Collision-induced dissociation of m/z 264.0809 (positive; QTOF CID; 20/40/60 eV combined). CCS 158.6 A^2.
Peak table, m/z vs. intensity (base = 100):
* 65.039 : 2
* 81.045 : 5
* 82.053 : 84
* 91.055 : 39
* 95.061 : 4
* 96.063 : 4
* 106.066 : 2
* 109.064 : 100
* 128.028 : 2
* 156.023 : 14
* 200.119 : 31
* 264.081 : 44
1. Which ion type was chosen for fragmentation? [M+H]+
2. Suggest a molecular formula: C12H13N3O2S
3. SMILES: c1(NS(=O)(=O)Cc2ccccc2)ccc(N)nc1
